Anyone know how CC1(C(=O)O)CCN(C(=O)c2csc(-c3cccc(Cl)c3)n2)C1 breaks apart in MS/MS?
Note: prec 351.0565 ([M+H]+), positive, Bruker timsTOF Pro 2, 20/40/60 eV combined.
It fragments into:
peak_mz,RA,assignment
221.9785,999,C10H5ClNOS+
351.0572,667,C16H16ClN2O3S+
305.0519,306,C15H14ClN2OS+
193.9831,273,C9H5ClNS+
150.0110,86,
239.9891,71,
159.0144,62,C9H5NS+
84.0820,24,C5H10N+
Collision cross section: 182.3
